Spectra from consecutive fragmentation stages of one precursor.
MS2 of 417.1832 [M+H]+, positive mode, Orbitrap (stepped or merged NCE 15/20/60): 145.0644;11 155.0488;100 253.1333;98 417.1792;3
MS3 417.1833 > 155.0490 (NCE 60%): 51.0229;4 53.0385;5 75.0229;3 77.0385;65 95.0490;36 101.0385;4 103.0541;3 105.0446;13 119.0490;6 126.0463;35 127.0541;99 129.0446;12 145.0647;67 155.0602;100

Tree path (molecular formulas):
C23H22FN6O+ -(C12H15FN6)-> C11H7O+
{"formula": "C23H21FN6O", "smiles": "O=C(c1cccc2ccccc12)N1CCN(Cc2nnnn2-c2cccc(F)c2)CC1"}
